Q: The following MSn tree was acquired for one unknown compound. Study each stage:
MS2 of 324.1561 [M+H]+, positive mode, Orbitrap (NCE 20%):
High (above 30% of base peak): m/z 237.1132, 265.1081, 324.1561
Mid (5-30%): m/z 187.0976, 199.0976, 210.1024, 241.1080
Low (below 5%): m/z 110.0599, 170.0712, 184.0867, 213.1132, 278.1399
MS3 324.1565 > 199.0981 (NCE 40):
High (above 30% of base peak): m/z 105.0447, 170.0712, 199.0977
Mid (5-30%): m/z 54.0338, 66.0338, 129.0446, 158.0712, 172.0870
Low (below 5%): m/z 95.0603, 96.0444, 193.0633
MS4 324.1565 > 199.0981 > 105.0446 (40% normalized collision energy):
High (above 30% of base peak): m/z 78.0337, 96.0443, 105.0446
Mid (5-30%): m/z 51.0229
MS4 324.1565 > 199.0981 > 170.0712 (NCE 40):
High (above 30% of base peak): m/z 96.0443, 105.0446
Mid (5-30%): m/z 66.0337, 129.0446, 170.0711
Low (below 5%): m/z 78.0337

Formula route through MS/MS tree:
C16H18N7O+ -(C5H7N3O)-> C11H11N4+ -(C5H6N2)-> C6H5N2+
C16H18N7O+ -(C5H7N3O)-> C11H11N4+ -(CH3N)-> C10H8N3+
Q: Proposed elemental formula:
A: C16H17N7O
Q: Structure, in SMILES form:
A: Cc1cc(N2CC(O)(c3cnnn3C)C2)nc(-c2ccccn2)n1
